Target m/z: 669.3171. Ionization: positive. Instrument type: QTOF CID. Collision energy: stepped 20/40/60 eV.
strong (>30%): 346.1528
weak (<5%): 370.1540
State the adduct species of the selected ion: [2M+Na]+. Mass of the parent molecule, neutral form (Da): 323.1634. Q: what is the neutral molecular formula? C19H21N3O2.
